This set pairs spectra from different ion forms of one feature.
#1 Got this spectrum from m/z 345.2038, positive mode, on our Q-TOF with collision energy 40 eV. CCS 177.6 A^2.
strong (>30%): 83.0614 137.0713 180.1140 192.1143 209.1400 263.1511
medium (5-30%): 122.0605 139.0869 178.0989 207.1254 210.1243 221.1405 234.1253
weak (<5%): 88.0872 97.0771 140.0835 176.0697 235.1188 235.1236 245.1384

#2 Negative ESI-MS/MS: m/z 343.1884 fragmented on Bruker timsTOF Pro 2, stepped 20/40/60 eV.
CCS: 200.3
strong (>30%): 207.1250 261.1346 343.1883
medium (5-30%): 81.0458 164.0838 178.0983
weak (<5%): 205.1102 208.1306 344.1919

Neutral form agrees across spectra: 344.1965 from 345.2038 as [M+H]+; 344.1957 from 343.1884 as [M-H]-.
Formula: C17H24N6O2
Fragments: from the [M+H]+ precursor, 192.1143 C10H14N3O+, 180.1140 C9H14N3O+, 178.0989 C9H12N3O+, 137.0713 C7H9N2O+, 83.0614 C4H7N2+
Smiles: Cc1cnn(CCC(=O)N2CCC(c3cc(O)nc(N(C)C)n3)C2)c1
Name: 1-{3-[2-(dimethylamino)-6-hydroxypyrimidin-4-yl]pyrrolidin-1-yl}-3-(4-methyl-1H-pyrazol-1-yl)propan-1-one
